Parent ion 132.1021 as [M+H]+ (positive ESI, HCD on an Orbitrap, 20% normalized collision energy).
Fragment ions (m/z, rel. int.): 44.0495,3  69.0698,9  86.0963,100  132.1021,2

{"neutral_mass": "131.0946", "formula": "C6H13NO2", "np_class": "Amino acids and Peptides; Small peptides", "smiles": "CCC(C)C(N)C(=O)O", "reported_from": "Caenorhabditis elegans, Homo sapiens, Escherichia coli, Vicia faba, among others"}
